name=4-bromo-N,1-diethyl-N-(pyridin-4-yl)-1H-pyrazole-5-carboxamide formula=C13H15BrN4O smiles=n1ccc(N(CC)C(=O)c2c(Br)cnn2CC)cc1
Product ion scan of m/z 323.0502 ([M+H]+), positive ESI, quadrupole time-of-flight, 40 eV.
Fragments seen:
          mz      rel_int   annotation
    228.0137         0.03   C8H11BrN3+
    200.9667         0.07   C6H6BrN2O+
    199.9827         1.00    C6H7BrN3+
    172.9352         0.13   C4H2BrN2O+
    171.9514         0.62
Ion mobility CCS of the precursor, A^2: 163.4
